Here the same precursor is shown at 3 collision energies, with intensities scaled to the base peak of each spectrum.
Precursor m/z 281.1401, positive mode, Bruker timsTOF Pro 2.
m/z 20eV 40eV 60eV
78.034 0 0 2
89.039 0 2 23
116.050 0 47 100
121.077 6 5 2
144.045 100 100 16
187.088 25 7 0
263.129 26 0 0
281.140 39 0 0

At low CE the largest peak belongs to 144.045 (C9H6NO+); by high CE, 116.050 (C8H6N+) is largest.
1. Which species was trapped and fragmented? [M+H]+
2. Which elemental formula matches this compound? C16H16N4O
3. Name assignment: N-{2-[(pyridin-2-yl)amino]ethyl}-1H-indole-6-carboxamide
4. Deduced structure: O=C(NCCNc1ccccn1)c1ccc2cc[nH]c2c1
